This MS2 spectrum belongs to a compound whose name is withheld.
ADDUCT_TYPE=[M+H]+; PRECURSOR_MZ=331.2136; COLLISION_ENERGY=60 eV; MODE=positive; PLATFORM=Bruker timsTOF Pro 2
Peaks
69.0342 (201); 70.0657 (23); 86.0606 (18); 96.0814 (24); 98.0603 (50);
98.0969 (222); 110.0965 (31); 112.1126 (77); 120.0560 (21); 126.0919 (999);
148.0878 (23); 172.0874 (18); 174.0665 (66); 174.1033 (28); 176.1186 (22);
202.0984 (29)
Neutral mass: 330.2056. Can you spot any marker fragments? 70.0657 = pyrrolinium (proline/pyrrolidine immonium). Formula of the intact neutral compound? C18H26N4O2. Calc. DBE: 8. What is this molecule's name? 2-(2-oxopyrrolidin-1-yl)-N-[2-(piperidin-1-yl)pyridin-3-yl]butanamide. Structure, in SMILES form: CCC(C(=O)Nc1cccnc1N1CCCCC1)N1CCCC1=O.
